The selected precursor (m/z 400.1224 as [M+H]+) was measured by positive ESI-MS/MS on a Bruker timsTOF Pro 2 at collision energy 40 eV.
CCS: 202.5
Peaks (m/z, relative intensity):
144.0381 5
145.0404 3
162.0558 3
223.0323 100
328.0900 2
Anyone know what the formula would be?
C19H15F2N5O3
Structural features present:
amide; urea; benzene ring
SMILES:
NC(=O)N1CCc2ccc(NC(=O)c3ccc(-c4noc(C(F)F)n4)cc3)cc21
